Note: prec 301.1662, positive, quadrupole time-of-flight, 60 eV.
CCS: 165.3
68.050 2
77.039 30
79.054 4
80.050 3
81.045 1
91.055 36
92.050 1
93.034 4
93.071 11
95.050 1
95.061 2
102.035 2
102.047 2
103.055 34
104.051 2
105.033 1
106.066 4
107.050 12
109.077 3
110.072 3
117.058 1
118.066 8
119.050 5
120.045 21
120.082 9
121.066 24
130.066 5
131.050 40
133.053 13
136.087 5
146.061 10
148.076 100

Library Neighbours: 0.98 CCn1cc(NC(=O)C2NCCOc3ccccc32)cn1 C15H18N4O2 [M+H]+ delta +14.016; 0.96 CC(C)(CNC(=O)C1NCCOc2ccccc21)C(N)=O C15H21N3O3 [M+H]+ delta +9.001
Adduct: [M+H]+
Neutral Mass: 300.1586
Candidate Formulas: C16H20N4O2 (+1.0 ppm), C13H21FN4O3 (-2.8 ppm), C11H21ClN8 (+3.8 ppm), C14H25N2O3P (-4.5 ppm); 27 CHNOPSFCl formulas within 10 ppm
Formula: C16H20N4O2
Precursor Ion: C16H21N4O2+
Fragments: 148.076 C9H10NO+; 133.053 C6H5N4+; 131.050 C9H7O+; 121.066 C8H9O+; 120.045 C7H6NO+; 103.055 C8H7+; 91.055 C7H7+; 77.039 C6H5+
Smiles: CCN(C(=O)C1NCCOc2ccccc21)c1cnn(C)c1
